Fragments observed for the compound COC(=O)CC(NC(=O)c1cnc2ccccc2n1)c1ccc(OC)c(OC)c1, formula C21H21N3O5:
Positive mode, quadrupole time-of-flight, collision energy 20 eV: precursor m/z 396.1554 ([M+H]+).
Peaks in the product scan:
131.0614,6 [C8H7N2+];
159.0560,3 [C9H7N2O+];
174.0669,6 [C9H8N3O+];
181.0868,27 [C10H13O3+];
223.0973,48 [C12H15O4+];
238.1081,100 [C12H16NO4+];
396.1563,81 [C21H22N3O5+]
